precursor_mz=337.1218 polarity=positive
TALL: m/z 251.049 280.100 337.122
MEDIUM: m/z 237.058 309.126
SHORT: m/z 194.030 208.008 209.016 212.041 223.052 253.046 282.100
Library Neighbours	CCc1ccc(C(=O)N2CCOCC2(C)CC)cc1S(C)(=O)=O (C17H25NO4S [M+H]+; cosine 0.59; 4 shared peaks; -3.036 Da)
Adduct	[M+H]+
Neutral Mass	336.1144
Candidate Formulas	C16H20N2O4S (+0.4 ppm), C17H21FN2S2 (+4.5 ppm), C9H17FN8O3S (+5.0 ppm), C13H22Cl2N4O2 (+7.6 ppm); 75 CHNOPSFCl formulas within 10 ppm
Formula	C16H20N2O4S
Fragments	309.126 C15H21N2O3S+, 280.100 C14H18NO3S+, 251.049 C11H11N2O3S+
Smiles	O=C1CN(C(=O)c2ccc(S(=O)(=O)C3CCCC3)cc2)CCN1
Instrument	Bruker timsTOF Pro 2
Collision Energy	20 eV
Ccs	188.1
